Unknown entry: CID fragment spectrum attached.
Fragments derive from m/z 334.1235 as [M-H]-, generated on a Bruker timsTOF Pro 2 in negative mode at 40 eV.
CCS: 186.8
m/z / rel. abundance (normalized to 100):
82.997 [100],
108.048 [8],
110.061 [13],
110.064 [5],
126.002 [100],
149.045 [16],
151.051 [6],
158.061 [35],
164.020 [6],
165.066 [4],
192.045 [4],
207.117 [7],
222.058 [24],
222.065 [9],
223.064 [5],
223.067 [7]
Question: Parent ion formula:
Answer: C16H20N3O3S-
Question: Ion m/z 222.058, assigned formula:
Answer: C11H12NO2S-
Question: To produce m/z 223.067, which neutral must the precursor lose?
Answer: C5H7N2O
Question: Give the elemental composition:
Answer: C16H21N3O3S
Question: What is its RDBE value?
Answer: 8
Question: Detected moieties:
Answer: amide; thiophene
Question: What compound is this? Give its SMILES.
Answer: CC(C)c1noc(C(NC(=O)c2ccsc2)C2CCOCC2)n1
